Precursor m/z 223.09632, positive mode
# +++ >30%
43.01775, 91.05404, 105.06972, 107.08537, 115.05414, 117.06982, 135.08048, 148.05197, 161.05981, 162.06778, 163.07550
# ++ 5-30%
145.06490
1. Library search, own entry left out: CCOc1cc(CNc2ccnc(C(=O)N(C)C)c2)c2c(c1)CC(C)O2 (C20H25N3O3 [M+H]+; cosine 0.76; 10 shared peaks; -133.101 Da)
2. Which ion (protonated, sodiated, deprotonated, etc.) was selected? [M+H]+
3. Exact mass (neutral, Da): 222.0892
4. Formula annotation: C12H14O4
5. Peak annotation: 163.07550 C10H11O2+; 162.06778 C10H10O2+; 161.05981 C10H9O2+; 135.08048 C9H11O+; 115.05414 C9H7+; 105.06972 C8H9+; 91.05404 C7H7+; 43.01775 C2H3O+
6. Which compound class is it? Azaphilones
7. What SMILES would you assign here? CC1=CC2=C(C)C(=O)C(C)(O)C(O)C2=CO1
8. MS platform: Orbitrap ID-X
9. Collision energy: NCE 60
